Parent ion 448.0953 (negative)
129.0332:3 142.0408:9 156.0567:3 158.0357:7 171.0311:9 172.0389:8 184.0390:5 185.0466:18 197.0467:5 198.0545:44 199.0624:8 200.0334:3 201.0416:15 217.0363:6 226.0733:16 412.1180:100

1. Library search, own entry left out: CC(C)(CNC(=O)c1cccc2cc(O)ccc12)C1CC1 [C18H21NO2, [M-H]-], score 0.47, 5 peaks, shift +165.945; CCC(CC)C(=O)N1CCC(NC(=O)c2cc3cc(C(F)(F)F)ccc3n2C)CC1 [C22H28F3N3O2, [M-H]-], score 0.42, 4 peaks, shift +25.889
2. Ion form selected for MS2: [M+Cl]-
3. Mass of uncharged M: 413.1255
4. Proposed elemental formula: C20H20ClN5O3
5. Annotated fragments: 412.1180 C20H19ClN5O3-; 226.0733 C11H8N5O-; 201.0416 C9H5N4O2-; 199.0624 C10H7N4O-; 185.0466 C9H5N4O-; 171.0311 C8H3N4O-; 158.0357 C8H4N3O-; 142.0408 C8H4N3-
6. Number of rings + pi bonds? 13
7. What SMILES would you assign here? CC(c1ccccc1Cl)N1CCN(c2cc3nc[nH]c(=O)c3cc2[N+](=O)[O-])CC1
8. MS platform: Orbitrap ID-X
9. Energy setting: NCE 15/20/60 merged
